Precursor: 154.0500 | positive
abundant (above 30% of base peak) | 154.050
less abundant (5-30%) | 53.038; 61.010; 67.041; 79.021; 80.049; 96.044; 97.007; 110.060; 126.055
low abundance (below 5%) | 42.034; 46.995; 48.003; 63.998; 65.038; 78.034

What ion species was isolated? [M+H]+
Neutral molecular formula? C7H7NO3
What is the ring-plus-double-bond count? 5
Substructures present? carboxylic acid, pyridine
Structure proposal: Cn1cc(C(=O)O)ccc1=O
Instrument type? Orbitrap ID-X
CE: NCE 20/45/60 merged
